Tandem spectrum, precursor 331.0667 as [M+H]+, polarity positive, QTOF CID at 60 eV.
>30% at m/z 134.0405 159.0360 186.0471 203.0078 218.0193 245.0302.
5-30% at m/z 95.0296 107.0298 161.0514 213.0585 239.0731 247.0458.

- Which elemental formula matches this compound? C15H11FN4O2S
- SMILES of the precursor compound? O=C1OCCC1Sc1ncnc2c1cnn2-c1ccc(F)cc1
